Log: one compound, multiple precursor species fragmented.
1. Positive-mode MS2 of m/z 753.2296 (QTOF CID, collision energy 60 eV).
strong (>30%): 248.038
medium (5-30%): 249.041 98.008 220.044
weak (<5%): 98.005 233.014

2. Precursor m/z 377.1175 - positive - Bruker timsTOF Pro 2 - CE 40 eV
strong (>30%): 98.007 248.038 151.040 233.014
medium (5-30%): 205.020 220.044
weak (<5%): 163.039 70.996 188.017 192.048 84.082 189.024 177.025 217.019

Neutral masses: 376.1112 from 753.2296 as [2M+H]+; 376.1102 from 377.1175 as [M+H]+.
{"formula": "C18H20N2O5S", "fragments": "from the [M+H]+ precursor, 248.038 C12H10NO3S+; 220.044 C11H10NO2S+; 205.020 C10H7NO2S+; 151.040 C8H7O3+; 98.007 C4H4NS+", "smiles": "COc1cc(C(=O)N2CCCC(C(=O)O)C2)ccc1OCc1cscn1", "name": "1-{3-methoxy-4-[(1,3-thiazol-4-yl)methoxy]benzoyl}piperidine-3-carboxylic acid"}
